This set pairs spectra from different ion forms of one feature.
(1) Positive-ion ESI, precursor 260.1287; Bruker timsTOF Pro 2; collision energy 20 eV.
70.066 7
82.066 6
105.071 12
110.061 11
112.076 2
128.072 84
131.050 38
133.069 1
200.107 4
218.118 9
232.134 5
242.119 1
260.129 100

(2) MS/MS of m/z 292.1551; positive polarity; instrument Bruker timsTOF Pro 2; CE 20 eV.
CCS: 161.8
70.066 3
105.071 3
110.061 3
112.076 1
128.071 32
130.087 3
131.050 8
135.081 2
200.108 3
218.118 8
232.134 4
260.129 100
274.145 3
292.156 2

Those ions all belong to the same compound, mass 291.1476 from 260.1287 as [M+H-CH3OH]+, 291.1478 from 292.1551 as [M+H]+.
FORMULA	C16H21NO4
FRAGMENTS	from the [M+H]+ precursor, 260.129 C15H18NO3+; 232.134 C14H18NO2+; 218.118 C13H16NO2+; 131.050 C9H7O+; 128.071 C6H10NO2+
SMILES	COCc1cccc(CC(=O)N2CCCC2CC(=O)O)c1
NAME	2-(1-{2-[3-(methoxymethyl)phenyl]acetyl}pyrrolidin-2-yl)acetic acid
